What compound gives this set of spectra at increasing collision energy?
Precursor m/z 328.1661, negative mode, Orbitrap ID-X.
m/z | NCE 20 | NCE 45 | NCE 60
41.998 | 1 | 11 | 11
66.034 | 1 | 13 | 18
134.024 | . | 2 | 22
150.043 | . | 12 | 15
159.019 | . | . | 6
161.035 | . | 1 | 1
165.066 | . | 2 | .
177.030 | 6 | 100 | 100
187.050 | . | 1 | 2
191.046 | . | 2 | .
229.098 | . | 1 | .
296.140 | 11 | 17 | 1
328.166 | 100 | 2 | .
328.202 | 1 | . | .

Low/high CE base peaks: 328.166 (C18H22N3O3-) / 177.030 (C8H5N2O3-).
Adduct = [M-H]-
Formula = C18H23N3O3
Smiles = COc1ccc(C(N)=O)cc1NC(=O)C(CC(C)C)n1cccc1
